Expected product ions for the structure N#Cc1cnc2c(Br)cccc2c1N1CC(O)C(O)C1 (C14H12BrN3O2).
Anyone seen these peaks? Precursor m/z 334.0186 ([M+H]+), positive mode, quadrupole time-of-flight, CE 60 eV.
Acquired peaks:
Product m/z | rel_int
:-: | :-:
259.9821 | 1000
181.0639 | 493
154.0530 | 391
232.9710 | 307
206.9677 | 242
231.9635 | 183
234.9831 | 173
153.0453 | 161
261.9865 | 159
180.0563 | 154
156.0677 | 150
183.0792 | 97
129.0578 | 96
169.0639 | 88
127.0421 | 77
258.9763 | 77
Ion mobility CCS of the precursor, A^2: 167.0
